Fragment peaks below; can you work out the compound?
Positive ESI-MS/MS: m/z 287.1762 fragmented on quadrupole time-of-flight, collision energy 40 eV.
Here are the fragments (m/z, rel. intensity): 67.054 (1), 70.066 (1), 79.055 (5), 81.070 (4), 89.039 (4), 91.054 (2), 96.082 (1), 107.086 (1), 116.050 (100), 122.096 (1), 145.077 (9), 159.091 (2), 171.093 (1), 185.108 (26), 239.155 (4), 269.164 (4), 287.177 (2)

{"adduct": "[M+H]+", "formula": "C17H22N2O2", "smiles": "C1CCC(C2COCCC2O)N1Cc1cccc(C#N)c1", "name": "3-{[2-(4-hydroxyoxan-3-yl)pyrrolidin-1-yl]methyl}benzonitrile"}
